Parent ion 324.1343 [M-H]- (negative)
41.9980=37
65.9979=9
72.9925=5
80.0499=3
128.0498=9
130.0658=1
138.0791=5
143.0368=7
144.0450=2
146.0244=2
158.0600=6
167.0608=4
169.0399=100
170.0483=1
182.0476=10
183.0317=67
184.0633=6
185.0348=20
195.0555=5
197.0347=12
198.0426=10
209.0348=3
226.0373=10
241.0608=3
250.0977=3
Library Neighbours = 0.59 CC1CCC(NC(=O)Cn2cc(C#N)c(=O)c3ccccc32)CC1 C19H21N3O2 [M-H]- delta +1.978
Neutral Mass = 325.1426
Candidate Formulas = C11H16FN9O2 (+1.5 ppm), C16H21F2N3S (-2.6 ppm), C18H19N3O3 (-3.3 ppm), C8H20ClF4N7 (+3.4 ppm); 20 CHNOPSFCl formulas within 5 ppm
Formula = C18H19N3O3
Fragments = 183.0317 C11H5NO2-; 169.0399 C10H5N2O-; 41.9980 CNO-
Smiles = COc1ccc2nccc(C(=O)Nc3cc(C(C)(C)C)no3)c2c1
Instrument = Orbitrap ID-X
Collision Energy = NCE 60%
